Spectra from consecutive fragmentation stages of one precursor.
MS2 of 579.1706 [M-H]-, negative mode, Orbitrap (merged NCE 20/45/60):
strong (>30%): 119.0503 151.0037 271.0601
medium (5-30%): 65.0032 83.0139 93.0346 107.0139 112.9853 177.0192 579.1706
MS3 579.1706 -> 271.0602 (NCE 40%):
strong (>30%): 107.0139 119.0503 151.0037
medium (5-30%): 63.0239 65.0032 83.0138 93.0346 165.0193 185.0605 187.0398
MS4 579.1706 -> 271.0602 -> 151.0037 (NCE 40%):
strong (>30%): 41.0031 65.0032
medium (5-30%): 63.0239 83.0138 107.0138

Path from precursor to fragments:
C27H31O14- -(C12H20O9)-> C15H11O5- -(C8H8O)-> C7H3O4-
Formula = C27H32O14
Class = Flavonoid glycosides
Name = Naringenin-7-O-rutinoside
Smiles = CC1OC(OCC2OC(Oc3cc(O)c4c(c3)OC(c3ccc(O)cc3)CC4=O)C(O)C(O)C2O)C(O)C(O)C1O
Main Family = Rutaceae
